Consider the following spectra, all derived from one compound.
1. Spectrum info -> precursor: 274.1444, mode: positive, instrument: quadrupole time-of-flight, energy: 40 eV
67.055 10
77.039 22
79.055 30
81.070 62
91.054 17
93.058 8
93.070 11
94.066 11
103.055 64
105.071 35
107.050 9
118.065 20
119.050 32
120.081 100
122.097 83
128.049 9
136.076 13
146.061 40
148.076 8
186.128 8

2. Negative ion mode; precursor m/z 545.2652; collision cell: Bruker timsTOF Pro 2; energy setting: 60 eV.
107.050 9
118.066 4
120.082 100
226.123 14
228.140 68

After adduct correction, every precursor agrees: 273.1371 from 274.1444 as [M+H]+, 273.1362 from 545.2652 as [2M-H]-.
formula: C16H19NO3
fragments: from the [M+H]+ precursor, 146.061 C9H8NO+; 122.097 C8H12N+; 120.081 C8H10N+; 103.055 C8H7+; 81.070 C6H9+
smiles: CC(C(=O)O)c1cccc(NC(=O)CC2C=CCC2)c1
